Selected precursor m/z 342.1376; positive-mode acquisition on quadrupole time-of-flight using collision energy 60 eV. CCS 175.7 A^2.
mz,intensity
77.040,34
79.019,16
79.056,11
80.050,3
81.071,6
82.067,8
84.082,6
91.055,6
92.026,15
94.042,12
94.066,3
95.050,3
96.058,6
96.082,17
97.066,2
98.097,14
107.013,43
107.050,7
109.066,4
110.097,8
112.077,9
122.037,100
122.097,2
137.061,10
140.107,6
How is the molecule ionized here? [M+H]+
Neutral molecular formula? C16H23NO5S
Annotated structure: COc1cc(OC)cc(S(=O)(=O)N2CCCC3(CCOC3)C2)c1
Any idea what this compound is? 7-(3,5-dimethoxybenzenesulfonyl)-2-oxa-7-azaspiro[4.5]decane
